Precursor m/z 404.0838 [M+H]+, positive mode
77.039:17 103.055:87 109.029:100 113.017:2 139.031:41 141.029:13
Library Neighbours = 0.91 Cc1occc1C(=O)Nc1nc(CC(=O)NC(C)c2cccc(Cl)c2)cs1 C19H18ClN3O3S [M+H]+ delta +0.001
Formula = C19H18ClN3O3S
Precursor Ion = C19H19ClN3O3S+
Fragments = 139.031 C8H8Cl+; 109.029 C6H5O2+; 103.055 C8H7+; 77.039 C6H5+
Groups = amide; benzene ring; furan; thiazole; aryl chloride
Smiles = Cc1occc1C(=O)Nc1nc(CC(=O)NC(C)c2ccc(Cl)cc2)cs1
Instrument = Bruker timsTOF Pro 2
Collision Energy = 60 eV
Ccs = 201.7
